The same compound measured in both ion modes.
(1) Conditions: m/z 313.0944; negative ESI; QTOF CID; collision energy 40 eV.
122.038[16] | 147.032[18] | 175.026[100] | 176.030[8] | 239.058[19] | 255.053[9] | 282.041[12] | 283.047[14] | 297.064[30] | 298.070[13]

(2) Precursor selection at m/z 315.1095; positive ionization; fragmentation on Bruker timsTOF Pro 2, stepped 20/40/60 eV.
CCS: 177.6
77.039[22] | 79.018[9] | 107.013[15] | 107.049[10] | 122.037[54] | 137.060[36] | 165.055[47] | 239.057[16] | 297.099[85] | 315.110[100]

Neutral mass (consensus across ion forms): 314.1017 from 313.0944 as [M-H]-; 314.1022 from 315.1095 as [M+H]+
{"formula": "C15H14N4O4", "fragments": "from the [M+H]+ precursor, 297.099 C15H13N4O3+; 239.057 C12H7N4O2+; 165.055 C9H9O3+; 137.060 C8H9O2+; 77.039 C6H5+", "smiles": "COc1cc(OC)cc(C(=O)Nc2nnc(-c3ccoc3)[nH]2)c1"}
